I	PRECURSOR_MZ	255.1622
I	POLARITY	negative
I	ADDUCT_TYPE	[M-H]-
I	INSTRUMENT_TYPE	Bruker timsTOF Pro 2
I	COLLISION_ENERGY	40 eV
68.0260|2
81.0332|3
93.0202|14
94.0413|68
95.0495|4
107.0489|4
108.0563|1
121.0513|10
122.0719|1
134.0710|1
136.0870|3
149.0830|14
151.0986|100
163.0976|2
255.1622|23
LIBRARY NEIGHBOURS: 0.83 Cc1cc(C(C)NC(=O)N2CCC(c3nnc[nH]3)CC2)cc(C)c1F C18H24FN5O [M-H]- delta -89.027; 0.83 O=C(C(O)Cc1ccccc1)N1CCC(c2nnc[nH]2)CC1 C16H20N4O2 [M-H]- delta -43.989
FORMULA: C15H20N4
SMILES: Cc1ccccc1CN1CCCCC1c1nc[nH]n1
